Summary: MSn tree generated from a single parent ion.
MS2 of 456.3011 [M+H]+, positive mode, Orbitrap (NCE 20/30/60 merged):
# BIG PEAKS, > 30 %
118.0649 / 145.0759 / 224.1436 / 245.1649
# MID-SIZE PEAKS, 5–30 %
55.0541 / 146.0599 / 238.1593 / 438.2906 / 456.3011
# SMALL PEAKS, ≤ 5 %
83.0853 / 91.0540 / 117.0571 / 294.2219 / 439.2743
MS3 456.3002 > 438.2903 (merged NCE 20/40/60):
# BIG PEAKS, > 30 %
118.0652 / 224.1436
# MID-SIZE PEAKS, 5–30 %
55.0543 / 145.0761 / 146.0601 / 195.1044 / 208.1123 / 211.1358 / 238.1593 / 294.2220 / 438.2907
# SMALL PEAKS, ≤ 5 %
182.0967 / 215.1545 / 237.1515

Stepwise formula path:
C30H38N3O+ -(H2O)-> C30H36N3+
Question: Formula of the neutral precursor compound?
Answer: C30H37N3O
Question: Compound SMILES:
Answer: CCCc1ccc(-c2ccc(N(CC(N)C(C)CC)C(=O)C3CC3c3ccccn3)cc2)cc1
Question: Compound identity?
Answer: (1R,2R)-2-PCCA
